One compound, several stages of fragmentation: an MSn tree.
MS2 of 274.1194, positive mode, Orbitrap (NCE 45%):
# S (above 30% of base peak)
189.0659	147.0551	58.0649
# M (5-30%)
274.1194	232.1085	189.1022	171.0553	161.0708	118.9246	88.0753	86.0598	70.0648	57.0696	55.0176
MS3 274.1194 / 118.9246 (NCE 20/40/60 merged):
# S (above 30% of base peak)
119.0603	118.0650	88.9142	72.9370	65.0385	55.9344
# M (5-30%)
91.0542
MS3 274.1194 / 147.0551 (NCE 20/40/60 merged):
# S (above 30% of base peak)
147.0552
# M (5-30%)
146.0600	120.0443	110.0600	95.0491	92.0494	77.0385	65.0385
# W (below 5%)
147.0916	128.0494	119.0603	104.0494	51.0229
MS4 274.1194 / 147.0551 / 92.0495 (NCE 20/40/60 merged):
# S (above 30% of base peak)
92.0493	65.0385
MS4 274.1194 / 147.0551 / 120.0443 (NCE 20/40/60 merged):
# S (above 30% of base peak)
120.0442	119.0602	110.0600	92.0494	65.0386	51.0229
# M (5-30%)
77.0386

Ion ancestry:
C14H16N3O3+, minus C6H9NO2 gives C8H7N2O+, minus C2HNO gives C6H6N+
C14H16N3O3+, minus C6H9NO2 gives C8H7N2O+, minus CHN gives C7H6NO+
ADDUCT	[M+H]+
FORMULA	C14H15N3O3
SMILES	N1C(=O)CCc2ccc(N3C(=O)C(C)N(C)C3=O)cc21
